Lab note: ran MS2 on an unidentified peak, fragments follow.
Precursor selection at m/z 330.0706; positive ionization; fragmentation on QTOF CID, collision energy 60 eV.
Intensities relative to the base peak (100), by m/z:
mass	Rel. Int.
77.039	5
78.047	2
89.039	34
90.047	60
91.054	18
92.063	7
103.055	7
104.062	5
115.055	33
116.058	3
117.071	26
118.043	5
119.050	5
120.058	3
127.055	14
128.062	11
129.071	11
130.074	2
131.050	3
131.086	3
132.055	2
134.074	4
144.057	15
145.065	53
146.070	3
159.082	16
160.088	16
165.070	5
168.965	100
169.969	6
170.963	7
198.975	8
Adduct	[M+H]+
Neutral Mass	329.0627
Diagnostic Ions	91.054 = benzyl/tropylium
Formula	C14H20BrNO3
Name	N-{2-[(5-bromo-2-methoxyphenyl)methyl]-3-hydroxypropyl}propanamide
Smiles	c1(OC)ccc(Br)cc1CC(CO)CNC(=O)CC
